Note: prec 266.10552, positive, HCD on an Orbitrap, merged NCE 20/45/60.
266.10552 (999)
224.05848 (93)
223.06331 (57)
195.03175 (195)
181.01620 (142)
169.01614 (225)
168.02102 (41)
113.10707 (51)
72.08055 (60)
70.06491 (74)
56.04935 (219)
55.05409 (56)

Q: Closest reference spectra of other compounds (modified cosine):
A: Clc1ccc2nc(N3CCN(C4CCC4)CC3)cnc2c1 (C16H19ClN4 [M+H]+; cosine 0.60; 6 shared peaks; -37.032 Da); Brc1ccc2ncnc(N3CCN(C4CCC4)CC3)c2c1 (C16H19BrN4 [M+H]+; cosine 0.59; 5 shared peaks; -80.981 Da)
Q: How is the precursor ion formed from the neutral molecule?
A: [M+H]+
Q: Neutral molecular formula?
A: C13H16ClN3O
Q: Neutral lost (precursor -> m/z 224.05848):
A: C3H6
Q: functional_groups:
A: secondary amine, benzene ring, aryl chloride
Q: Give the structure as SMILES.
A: CC1CCN(c2nc3cc(Cl)ccc3o2)CCN1
